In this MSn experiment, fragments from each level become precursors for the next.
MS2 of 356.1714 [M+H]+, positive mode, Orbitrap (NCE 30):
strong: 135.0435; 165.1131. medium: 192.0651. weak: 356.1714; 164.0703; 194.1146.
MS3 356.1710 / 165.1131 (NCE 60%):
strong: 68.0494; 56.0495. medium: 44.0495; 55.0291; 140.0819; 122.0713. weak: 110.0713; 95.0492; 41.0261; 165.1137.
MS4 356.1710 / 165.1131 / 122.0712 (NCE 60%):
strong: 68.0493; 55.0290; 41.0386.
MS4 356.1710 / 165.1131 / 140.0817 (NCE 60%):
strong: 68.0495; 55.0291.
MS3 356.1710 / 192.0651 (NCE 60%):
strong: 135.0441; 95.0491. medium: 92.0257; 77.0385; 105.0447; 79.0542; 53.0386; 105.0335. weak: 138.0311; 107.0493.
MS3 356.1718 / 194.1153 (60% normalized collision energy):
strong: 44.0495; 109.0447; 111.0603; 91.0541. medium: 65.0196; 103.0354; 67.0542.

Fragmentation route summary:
C18H22N5O3+, minus C10H9NO3 gives C8H13N4+, minus C2H5N gives C6H8N3+
C18H22N5O3+, minus C8H12N4 gives C10H10NO3+
C18H22N5O3+, minus C9H8NO2 gives C9H14N4O+
Formula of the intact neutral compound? C18H21N5O3. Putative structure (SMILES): COc1ccccc1C(=O)NCC(=O)N1CCn2c(nnc2C2CC2)C1.
